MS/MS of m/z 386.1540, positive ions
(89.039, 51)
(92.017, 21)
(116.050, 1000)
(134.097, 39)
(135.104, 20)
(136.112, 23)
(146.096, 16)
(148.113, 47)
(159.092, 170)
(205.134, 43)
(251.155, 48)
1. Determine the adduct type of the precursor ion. [M+H]+
2. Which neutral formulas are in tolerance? C13H29ClN5O2PS (-0.2 ppm), C20H23N3O3S (+1.8 ppm), C15H30Cl2N3O2P (+3.8 ppm), C10H21F6N7S (-4.2 ppm), C13H20FN9O2S (+5.9 ppm); 104 CHNOPSFCl formulas within 10 ppm
3. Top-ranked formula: C20H23N3O3S
4. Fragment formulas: 159.092 C10H11N2+; 116.050 C8H6N+; 89.039 C7H5+
5. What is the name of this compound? 2-[N-methyl(4-cyanophenyl)methanesulfonamido]-N-(2,4,6-trimethylphenyl)acetamide
6. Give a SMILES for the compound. Cc1cc(C)c(NC(=O)CN(C)S(=O)(=O)Cc2ccc(C#N)cc2)c(C)c1
7. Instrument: Bruker timsTOF Pro 2
8. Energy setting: 40 eV
9. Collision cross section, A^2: 187.7
